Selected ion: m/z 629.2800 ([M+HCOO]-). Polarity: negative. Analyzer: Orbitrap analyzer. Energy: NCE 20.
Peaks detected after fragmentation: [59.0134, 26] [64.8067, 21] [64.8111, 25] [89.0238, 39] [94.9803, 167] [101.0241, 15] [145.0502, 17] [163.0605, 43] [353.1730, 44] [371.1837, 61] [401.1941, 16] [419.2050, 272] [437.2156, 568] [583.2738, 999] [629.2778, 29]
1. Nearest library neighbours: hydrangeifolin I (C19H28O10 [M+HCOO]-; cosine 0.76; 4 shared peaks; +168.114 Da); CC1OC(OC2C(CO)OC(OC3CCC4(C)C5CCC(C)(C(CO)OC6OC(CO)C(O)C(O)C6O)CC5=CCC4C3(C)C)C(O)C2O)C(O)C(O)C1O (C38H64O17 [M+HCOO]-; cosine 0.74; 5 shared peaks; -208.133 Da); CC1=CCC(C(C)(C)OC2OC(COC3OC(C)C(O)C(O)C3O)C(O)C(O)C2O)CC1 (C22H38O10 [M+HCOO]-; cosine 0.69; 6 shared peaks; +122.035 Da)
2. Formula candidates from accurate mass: C25H45F5O7S (+2.0 ppm), C29H44O12 (-2.5 ppm), C23H41Cl2F3N10 (-4.6 ppm), C29H48Cl2F2O5 (-4.9 ppm); 224 CHNOPSFCl formulas within 5 ppm
3. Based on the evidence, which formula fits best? C29H44O12
4. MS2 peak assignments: 583.2738 C29H43O12-; 437.2156 C23H33O8-; 419.2050 C23H31O7-; 371.1837 C22H27O5-; 353.1730 C22H25O4-
5. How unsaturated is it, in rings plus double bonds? 8
6. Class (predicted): Lipids and lipid-like molecules > Steroids and steroid derivatives > Steroid lactones
7. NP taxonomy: Terpenoids; Steroids; Cardenolides
8. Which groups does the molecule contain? lactone; alcohol; glycoside; steroid-type tetracycle
9. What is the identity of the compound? ouabain
10. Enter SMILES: CC1OC(OC2CC(O)C3(CO)C4C(O)CC5(C)C(C6=CC(=O)OC6)CCC5(O)C4CCC3(O)C2)C(O)C(O)C1O
11. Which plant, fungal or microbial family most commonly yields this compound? Apocynaceae
